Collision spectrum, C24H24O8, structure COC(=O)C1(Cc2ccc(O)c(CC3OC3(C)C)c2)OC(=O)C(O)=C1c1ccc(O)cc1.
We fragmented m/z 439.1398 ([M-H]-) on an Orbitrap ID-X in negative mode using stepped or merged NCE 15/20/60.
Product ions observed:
mz_values = [132.022,145.029,204.042,235.076,236.083,379.117,380.125,439.138];
intensity_values = [27,68,26,23,32,77,100,33];
